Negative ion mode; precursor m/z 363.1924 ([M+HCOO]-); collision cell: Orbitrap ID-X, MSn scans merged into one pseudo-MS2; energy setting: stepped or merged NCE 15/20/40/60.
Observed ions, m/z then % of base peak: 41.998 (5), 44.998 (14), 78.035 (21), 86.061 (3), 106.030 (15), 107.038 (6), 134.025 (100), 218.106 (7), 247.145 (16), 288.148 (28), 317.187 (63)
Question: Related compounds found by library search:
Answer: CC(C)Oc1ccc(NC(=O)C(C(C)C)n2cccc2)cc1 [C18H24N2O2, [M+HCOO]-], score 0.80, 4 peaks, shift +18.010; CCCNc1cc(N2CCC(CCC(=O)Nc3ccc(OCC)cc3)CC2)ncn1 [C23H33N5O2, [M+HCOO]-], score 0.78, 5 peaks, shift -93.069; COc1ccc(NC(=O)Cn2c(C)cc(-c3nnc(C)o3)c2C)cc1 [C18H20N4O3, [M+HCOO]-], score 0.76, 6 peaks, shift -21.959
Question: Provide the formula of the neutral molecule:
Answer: C18H26N2O3
Question: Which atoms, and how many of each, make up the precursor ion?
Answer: C19H27N2O5-
Question: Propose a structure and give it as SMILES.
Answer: CCCC(=O)N1CCC(C(=O)Nc2ccc(OCC)cc2)CC1
